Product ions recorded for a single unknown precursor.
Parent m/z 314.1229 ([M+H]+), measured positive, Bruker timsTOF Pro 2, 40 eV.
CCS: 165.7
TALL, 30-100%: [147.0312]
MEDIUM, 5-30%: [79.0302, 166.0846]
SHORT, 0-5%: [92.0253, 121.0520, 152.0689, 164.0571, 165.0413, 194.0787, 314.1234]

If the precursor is [M+H]+, then M = 314.1229 - 1.0073 = 313.1156 Da.
The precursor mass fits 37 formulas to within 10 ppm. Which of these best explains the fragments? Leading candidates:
C13H14F3N5O +1.8 ppm, 100%
C9H16N9O2P -2.7 ppm, 100%
C10H16ClN9O -3.2 ppm, 100%
C15H15N5O3 -6.0 ppm, 100%
C10H15N7O5 +6.9 ppm, 100%
The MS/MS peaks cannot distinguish C13H14F3N5O from C15H15N5O3. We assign C13H14F3N5O (+1.8 ppm error, RDBE 8).
Key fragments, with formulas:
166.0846 C7H11F3N+, loss of C6H4N4O
147.0312 C6H3N4O+, loss of C7H12F3N
Annotation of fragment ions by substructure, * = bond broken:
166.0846 *N1CCCCCC1C(F)(F)F
147.0312 *C(=O)c1nc2ncccn2n1
The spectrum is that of 1-{[1,2,4]triazolo[1,5-a]pyrimidine-2-carbonyl}-2-(trifluoromethyl)azepane, C13H14F3N5O, SMILES O=C(c1nc2ncccn2n1)N1CCCCCC1C(F)(F)F.
